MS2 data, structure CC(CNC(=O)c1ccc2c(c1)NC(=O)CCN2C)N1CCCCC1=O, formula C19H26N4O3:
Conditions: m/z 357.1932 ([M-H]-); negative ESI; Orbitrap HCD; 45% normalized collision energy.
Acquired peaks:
98.0607[100]|175.0871[69]|315.1458[36]
258.1245[20]|230.0922[8]|216.0766[8]
133.0404[7]|329.1601[6]
